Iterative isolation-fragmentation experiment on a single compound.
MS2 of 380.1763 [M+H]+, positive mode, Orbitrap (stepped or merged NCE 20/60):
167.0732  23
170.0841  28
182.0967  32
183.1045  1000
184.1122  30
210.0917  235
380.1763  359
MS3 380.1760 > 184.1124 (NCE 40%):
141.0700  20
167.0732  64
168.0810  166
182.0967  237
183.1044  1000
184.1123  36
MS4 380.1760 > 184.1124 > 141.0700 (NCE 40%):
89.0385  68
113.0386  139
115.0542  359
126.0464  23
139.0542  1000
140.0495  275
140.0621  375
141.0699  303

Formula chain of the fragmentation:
C25H22N3O+ -(C12H8N2O)-> C13H14N+ -(C2H5N)-> C11H9+
- Which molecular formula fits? C25H21N3O
- Elucidated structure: Cc1cc(-c2ccc(CC(=O)Nc3ccc(-c4cccnc4)cc3)cc2)ccn1
- Which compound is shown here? Wnt-C59
